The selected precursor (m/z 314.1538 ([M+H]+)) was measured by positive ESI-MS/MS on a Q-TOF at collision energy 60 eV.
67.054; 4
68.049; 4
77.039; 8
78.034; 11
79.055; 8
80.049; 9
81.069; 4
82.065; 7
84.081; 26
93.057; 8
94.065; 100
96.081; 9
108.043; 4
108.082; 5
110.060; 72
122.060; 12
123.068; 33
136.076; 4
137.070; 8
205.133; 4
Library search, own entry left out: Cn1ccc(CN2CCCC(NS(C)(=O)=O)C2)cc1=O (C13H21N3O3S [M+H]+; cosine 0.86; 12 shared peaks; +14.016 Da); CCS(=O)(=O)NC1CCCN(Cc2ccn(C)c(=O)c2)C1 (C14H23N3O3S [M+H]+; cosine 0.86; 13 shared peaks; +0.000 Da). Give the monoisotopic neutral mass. 313.1460. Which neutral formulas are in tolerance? C22H19NO (-0.4 ppm), C14H23N3O3S (+1.6 ppm), C11H24FN3O4S (-2.0 ppm), C12H25FNO5P (+3.5 ppm), C10H22F2N5O2P (-4.5 ppm); 34 CHNOPSFCl formulas within 10 ppm. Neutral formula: C14H23N3O3S. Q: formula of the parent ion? C14H24N3O3S+. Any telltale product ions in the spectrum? 84.081 = tetrahydropyridinium (piperidine type). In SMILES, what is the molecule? Cn1ccc(CN2CCCCC2CNS(C)(=O)=O)cc1=O.
